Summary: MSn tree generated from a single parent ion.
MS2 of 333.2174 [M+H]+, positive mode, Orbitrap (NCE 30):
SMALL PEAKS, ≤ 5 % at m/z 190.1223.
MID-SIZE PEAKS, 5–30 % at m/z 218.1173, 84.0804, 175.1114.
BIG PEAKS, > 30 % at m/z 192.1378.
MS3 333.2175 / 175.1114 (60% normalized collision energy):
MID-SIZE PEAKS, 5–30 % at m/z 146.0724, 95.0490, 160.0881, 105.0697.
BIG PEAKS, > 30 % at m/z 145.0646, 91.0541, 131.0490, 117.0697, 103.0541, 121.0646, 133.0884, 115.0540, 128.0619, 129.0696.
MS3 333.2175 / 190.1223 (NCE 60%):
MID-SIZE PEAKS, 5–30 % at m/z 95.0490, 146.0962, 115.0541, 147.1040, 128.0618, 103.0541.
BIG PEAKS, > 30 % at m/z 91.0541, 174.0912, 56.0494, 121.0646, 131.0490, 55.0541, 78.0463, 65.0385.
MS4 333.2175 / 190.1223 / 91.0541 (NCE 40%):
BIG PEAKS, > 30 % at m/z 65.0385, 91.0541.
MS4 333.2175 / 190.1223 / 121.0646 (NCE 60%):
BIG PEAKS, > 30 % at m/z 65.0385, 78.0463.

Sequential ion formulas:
C19H29N2O3+, minus C7H14N2O2 gives C12H15O+
C19H29N2O3+, minus C7H13NO2 gives C12H16NO+, minus C5H9NO gives C7H7+
C19H29N2O3+, minus C7H13NO2 gives C12H16NO+, minus C4H7N gives C8H9O+
1. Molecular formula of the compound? C19H28N2O3
2. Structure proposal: COc1cccc(C2CCN(C(=O)NC3CCC(O)CC3)CC2)c1
